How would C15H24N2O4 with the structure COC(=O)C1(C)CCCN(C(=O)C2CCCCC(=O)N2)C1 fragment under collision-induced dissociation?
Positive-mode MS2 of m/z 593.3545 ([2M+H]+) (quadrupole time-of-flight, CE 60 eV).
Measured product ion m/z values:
big peaks (30-100%) | 297.1822 [C15H25N2O4+] 158.1183 [C8H16NO2+] 112.0766 [C6H10NO+]
mid-size peaks (5-30%) | 237.1606 [C13H21N2O2+] 126.0919 [C7H12NO+] 98.0977 [C6H12N+]
small peaks (0-5%) | 265.1558 [C14H21N2O3+] 84.0817 [C5H10N+]
Ion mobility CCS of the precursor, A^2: 249.6
